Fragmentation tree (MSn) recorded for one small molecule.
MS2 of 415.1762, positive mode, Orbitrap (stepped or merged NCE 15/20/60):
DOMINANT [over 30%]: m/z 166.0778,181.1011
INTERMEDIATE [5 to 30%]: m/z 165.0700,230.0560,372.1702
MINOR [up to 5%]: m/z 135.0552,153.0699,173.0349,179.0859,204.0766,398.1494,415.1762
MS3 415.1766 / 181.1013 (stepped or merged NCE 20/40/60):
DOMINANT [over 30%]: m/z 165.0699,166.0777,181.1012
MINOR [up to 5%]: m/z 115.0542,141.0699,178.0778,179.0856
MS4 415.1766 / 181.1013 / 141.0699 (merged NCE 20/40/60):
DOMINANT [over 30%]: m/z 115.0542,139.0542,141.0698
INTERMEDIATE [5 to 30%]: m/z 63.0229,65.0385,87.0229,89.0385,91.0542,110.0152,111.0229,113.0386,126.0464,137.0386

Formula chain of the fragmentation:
C24H23N4O3+, minus C10H10N4O3 gives C14H13+, minus C3H4 gives C11H9+
adduct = [M+H]+
formula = C24H22N4O3
name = 1-[3-(2,5-dioxoimidazolidin-1-yl)phenyl]-3-({4'-methyl-[1,1'-biphenyl]-3-yl}methyl)urea
smiles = Cc1ccc(-c2cccc(CNC(=O)Nc3cccc(N4C(=O)CNC4=O)c3)c2)cc1
